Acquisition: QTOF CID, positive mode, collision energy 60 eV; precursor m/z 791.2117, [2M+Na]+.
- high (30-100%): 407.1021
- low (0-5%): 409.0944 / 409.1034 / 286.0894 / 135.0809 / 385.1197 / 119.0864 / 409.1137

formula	C18H19F3N2O2S
smiles	CCc1sc(C(=O)Nc2cc(C(=O)NCC(F)(F)F)ccc2C)cc1C
